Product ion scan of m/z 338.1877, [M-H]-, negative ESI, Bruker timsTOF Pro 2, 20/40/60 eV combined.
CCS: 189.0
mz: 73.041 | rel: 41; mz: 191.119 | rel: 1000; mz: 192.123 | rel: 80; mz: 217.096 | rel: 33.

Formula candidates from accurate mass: C12H27ClFN7O (0.0 ppm), C20H25N3O2 (+0.9 ppm), C14H31Cl2N5 (-2.0 ppm), C17H29ClF3N (+2.7 ppm), C15H23F2N7 (-9.8 ppm); 29 CHNOPSFCl formulas within 10 ppm. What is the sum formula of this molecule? C20H25N3O2. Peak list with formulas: 191.119 C11H15N2O-, 73.041 C2H5N2O-. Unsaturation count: 10. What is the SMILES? N(CC(=O)NCCCc1ccccc1)C(=O)NCc1ccc(C)cc1. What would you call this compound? 2-({[(4-methylphenyl)methyl]carbamoyl}amino)-N-(3-phenylpropyl)acetamide.
